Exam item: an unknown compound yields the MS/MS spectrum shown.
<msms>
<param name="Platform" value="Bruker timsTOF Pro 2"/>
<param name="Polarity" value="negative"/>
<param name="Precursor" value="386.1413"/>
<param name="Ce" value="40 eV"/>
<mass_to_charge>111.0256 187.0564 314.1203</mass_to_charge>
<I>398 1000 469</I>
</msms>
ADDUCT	[M-H]-
FORMULA	C21H22FNO5
SMILES	O=C(O)CCN(C(=O)c1ccc(Oc2cccc(F)c2)cc1)C1CCOCC1
NAME	3-{1-[4-(3-fluorophenoxy)phenyl]-N-(oxan-4-yl)formamido}propanoic acid
